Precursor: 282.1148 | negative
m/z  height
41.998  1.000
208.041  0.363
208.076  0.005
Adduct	[M-H]-
Formula	C14H18FNO4
Precursor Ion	C14H17FNO4-
Smiles	CC(C)(C)OC(=O)NC(CC(=O)O)c1ccc(F)cc1
Instrument	Orbitrap ID-X
Collision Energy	20% (normalized)
